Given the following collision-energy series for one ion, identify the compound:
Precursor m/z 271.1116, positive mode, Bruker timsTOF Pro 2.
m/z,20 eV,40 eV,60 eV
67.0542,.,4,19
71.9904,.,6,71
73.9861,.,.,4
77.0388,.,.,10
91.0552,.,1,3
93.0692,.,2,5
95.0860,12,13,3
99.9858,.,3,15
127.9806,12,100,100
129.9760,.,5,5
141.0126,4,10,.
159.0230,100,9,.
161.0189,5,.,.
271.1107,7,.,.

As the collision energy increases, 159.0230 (C5H7N2O2S+) gives way to 127.9806 (C4H2NO2S+) as the dominant ion.
ADDUCT	[M+H]+
FRAGMENTS	159.0230 C5H7N2O2S+, 127.9806 C4H2NO2S+, 99.9858 C3H2NOS+, 95.0860 C7H11+, 71.9904 C2H2NS+, 67.0542 C5H7+
FORMULA	C12H18N2O3S
SMILES	CN(C(=O)c1csc(=O)[nH]1)C1CCC(CO)CC1
